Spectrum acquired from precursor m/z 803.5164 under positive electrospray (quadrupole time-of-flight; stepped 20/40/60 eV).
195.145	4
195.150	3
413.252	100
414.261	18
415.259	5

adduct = [2M+Na]+
formula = C21H34N4O3
name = 3-ethyl-4-(2-methoxyethyl)-N-{[2-(morpholin-4-yl)phenyl]methyl}piperazine-1-carboxamide
smiles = CCC1CN(C(=O)NCc2ccccc2N2CCOCC2)CCN1CCOC
